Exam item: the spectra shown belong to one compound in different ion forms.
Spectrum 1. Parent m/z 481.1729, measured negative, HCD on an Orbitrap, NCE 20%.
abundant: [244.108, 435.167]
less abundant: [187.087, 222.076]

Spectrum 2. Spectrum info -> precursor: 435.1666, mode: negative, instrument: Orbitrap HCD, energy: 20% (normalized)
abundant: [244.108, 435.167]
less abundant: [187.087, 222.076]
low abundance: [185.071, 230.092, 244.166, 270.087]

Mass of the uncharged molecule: 436.1747 from 481.1729 as [M+HCOO]-; 436.1739 from 435.1666 as [M-H]-.
{"formula": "C23H24N4O5", "fragments": "from the [M+HCOO]- precursor, 435.167 C23H23N4O5-, 244.108 C13H14N3O2-", "smiles": "CCOC(=O)c1cccc(NC(=O)Cn2c(=O)c(CCC(=O)NC)nc3ccccc32)c1", "name": "ETHYL 3-(2-{3-[2-(METHYLCARBAMOYL)ETHYL]-2-OXO-1,2-DIHYDROQUINOXALIN-1-YL}ACETAMIDO)BENZOATE"}
